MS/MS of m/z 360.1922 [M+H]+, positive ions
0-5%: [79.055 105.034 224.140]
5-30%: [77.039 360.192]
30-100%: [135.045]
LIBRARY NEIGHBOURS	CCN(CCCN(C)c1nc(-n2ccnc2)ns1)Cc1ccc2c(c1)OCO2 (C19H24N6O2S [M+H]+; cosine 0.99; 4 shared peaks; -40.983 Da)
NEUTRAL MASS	359.1845
CANDIDATE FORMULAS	C19H25N3O4 (+1.2 ppm), C11H29N5O6S (+3.0 ppm), C17H30FN3S2 (-4.4 ppm), C15H31ClFNO5 (-7.1 ppm); 49 CHNOPSFCl formulas within 10 ppm
FORMULA	C19H25N3O4
GROUPS	alcohol; tertiary amine; benzene ring; piperidine; pyrazole
SMILES	OC(COCc1ccc2c(c1)OCO2)CN1CCC(c2cn[nH]c2)CC1
INSTRUMENT	Bruker timsTOF Pro 2
COLLISION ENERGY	stepped 20/40/60 eV
CCS	179.6
